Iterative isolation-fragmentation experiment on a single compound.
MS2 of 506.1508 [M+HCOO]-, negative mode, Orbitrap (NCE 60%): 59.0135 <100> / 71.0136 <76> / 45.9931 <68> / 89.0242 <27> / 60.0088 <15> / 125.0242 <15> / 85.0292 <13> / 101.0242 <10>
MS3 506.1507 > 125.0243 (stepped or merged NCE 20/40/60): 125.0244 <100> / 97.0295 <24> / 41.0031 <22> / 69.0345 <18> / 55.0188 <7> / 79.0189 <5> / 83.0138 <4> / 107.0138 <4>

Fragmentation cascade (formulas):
C20H28NO14- -(C14H23NO11)-> C6H5O3-
1. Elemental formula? C19H27NO12
2. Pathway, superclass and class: Shikimates and Phenylpropanoids / Phenylethanoids (C6-C2)
3. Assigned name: Thalictricoside
4. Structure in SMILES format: O=[N+]([O-])CCc1ccc(OC2OC(COC3OCC(O)C(O)C3O)C(O)C(O)C2O)cc1
